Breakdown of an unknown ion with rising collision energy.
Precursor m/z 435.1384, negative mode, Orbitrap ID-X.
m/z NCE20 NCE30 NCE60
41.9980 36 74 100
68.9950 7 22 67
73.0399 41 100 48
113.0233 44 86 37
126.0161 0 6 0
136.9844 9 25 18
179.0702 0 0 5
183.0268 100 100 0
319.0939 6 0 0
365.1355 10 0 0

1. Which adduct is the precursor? [M-H]-
2. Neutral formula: C18H23F3N2O7
3. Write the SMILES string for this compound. C1(C(=O)OCC)C(c2cc(OC)c(OC)c(OC)c2)NC(=O)N(C)C1(O)C(F)(F)F
